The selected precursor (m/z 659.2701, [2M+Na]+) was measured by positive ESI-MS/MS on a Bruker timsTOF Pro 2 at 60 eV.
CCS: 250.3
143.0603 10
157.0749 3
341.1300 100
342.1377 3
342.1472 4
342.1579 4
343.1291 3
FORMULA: C17H22N2O2S
SMILES: CC(C)c1ccccc1S(=O)(=O)N(C)C(C)c1ccccn1
